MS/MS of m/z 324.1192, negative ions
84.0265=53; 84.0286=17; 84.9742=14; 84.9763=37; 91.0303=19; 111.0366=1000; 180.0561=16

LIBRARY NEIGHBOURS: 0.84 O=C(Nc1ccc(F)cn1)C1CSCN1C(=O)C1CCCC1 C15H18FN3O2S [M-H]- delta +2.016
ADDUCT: [M-H]-
FORMULA: C15H20FN3O2S
SMILES: c1nc(NC(=O)C2CSCN2C(=O)CC(C)(C)C)ccc1F
INSTRUMENT: Bruker timsTOF Pro 2
COLLISION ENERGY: 60 eV
CCS: 176.1
